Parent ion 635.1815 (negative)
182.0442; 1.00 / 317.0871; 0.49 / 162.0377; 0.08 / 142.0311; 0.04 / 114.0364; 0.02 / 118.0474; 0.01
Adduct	[2M-H]-
Neutral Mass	318.0940
Formula	C12H13F3N4O3
Fragments	317.0871 C12H12F3N4O3-, 142.0311 C6H5FNO2-
Groups	carboxylic acid, urea, pyrrolidine, pyrimidine, trifluoromethyl
Smiles	Cc1nccc(NC(=O)N2CC(C(=O)O)C(C(F)(F)F)C2)n1
Instrument	Bruker timsTOF Pro 2
Collision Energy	stepped 20/40/60 eV
Ccs	228.0
